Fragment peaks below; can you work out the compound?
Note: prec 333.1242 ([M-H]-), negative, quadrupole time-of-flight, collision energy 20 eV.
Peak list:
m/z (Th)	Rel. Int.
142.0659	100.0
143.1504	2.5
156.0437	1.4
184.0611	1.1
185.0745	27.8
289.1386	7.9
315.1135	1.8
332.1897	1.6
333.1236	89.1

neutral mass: 334.1317
precursor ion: C20H17N2O3-
fragments: 289.1386 C19H17N2O-; 185.0745 C11H9N2O-
neutral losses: CO2 (carbon dioxide) to 289.1386
formula: C20H18N2O3
rdbe: 13
groups: carboxylic acid, lactam, nitrile, benzene ring
smiles: N#Cc1ccc(C2C(C(=O)O)CC(=O)N2CCc2ccccc2)cc1
